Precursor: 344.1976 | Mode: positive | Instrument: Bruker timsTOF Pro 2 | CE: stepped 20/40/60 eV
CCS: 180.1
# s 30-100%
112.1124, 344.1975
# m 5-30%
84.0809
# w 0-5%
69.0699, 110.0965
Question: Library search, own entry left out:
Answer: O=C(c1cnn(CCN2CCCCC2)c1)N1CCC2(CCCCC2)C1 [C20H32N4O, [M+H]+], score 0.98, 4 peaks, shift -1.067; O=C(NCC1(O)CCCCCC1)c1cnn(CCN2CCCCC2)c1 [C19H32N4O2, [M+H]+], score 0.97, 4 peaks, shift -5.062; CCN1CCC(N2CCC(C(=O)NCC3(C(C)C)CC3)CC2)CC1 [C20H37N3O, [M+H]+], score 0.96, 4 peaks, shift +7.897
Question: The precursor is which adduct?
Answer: [M+H]+
Question: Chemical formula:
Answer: C19H25N3O3
Question: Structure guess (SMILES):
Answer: CCN1CCC(N(C(=O)c2cc(C)no2)c2ccccc2OC)CC1
